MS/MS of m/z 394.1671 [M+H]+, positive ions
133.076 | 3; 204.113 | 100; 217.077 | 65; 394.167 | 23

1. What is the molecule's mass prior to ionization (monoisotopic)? 393.1601
2. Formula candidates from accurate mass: C21H20FN5O2 (-0.7 ppm), C15H28ClN5O3S (-0.8 ppm), C12H22F2N9O2P (-1.0 ppm), C16H23F4N5S (-3.1 ppm), C24H27NS2 (+3.4 ppm); 52 CHNOPSFCl formulas within 5 ppm
3. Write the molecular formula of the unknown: C21H20FN5O2
4. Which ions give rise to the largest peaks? 217.077 C12H10FN2O+; 204.113 C11H14N3O+
5. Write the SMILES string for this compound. Cc1cc(C(=O)NCCn2nc(-c3ccc(F)cc3)ccc2=O)nc(C2CC2)n1
6. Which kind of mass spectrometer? Orbitrap ID-X
7. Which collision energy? 30% (normalized)
